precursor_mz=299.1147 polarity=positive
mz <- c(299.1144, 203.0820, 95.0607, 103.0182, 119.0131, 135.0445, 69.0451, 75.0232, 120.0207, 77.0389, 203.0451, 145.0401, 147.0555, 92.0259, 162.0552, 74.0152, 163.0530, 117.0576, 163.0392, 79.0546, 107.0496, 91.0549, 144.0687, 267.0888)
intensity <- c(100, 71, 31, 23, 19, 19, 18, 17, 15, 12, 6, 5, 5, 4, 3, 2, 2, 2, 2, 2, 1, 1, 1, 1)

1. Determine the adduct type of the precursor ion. [M+H]+
2. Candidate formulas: C10H17F3N4OS (-0.3 ppm), C15H14N4O3 (+2.8 ppm), C10H15ClN8O (+5.7 ppm), C10H14F4N4O2 (+7.2 ppm), C12H24ClO4P (-8.9 ppm); 37 CHNOPSFCl formulas within 10 ppm
3. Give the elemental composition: C15H14N4O3
4. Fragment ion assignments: 203.0820 C11H11N2O2+; 135.0445 C8H7O2+; 119.0131 C7H3O2+; 103.0182 C7H3O+; 95.0607 C5H7N2+; 77.0389 C6H5+; 75.0232 C6H3+; 69.0451 C3H5N2+
5. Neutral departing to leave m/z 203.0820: C4H4N2O
6. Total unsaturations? 11
7. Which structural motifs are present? ester, methoxy, benzene ring, imidazole
8. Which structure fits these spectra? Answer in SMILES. COC(=O)c1ccc(-c2noc(C(C)n3ccnc3)n2)cc1
9. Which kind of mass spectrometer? Bruker timsTOF Pro 2
10. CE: stepped 20/40/60 eV
11. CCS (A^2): 180.4
